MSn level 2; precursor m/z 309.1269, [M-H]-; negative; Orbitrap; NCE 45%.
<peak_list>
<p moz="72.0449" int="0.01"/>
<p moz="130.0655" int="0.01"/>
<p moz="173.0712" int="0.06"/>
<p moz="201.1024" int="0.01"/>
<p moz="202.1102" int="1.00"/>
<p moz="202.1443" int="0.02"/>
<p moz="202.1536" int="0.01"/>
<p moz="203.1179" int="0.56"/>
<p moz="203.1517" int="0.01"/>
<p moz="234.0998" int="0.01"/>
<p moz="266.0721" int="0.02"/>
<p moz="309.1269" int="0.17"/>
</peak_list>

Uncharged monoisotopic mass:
310.1351
The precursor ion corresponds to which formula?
C15H21N2O3S-
Annotate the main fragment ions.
203.1179 C12H15N2O-; 202.1102 C12H14N2O-; 173.0712 C10H9N2O-
Which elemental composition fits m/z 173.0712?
C10H9N2O-
Product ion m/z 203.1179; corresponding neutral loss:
C3H6O2S
Formula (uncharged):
C15H22N2O3S
Unsaturation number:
6
Present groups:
amide, aniline nitrogen, sulfonamide, benzene ring
Structure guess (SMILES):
CCC(=O)N1CCCc2cc(NS(=O)(=O)C(C)C)ccc21
